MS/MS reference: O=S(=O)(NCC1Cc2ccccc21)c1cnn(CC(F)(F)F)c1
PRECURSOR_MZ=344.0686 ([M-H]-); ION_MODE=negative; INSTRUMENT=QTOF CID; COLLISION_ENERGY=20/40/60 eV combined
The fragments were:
344.068 [100](C14H13F3N3O2S-)  149.033 [37](C5H4F3N2-)  228.006 [13](C5H5F3N3O2S-)  212.995 [9](C5H4F3N2O2S-)  129.027 [9](C5H3F2N2-)  109.021 [9](C5H2FN2-)  148.025 [8]  128.019 [7]  88.007 [7]  108.013 [5](C2H6NO2S-)  77.965 [3](NO2S-)  324.063 [3](C14H12F2N3O2S-)  130.066 [2](C9H8N-)
